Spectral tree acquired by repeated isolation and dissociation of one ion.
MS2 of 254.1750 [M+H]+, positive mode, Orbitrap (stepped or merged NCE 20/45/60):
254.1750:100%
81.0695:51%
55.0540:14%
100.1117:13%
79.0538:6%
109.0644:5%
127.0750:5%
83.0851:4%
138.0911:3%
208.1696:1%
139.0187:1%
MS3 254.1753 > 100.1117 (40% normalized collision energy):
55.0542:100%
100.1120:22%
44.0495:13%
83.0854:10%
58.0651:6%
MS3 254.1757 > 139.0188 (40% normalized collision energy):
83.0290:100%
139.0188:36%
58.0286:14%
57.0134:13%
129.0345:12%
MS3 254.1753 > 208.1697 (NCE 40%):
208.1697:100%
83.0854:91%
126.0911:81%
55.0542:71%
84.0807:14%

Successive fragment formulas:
C14H24NO3+ -(C8H10O3)-> C6H14N+
C14H24NO3+ -(CH2O2)-> C13H22NO+
Q: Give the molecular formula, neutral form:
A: C14H23NO3
Q: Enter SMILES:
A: CC1CC(C)N(C(=O)C2CCC(C(=O)O)CC2)C1
Q: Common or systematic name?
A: (1r,4r)-4-(2,4-dimethylpyrrolidine-1-carbonyl)cyclohexane-1-carboxylic acid
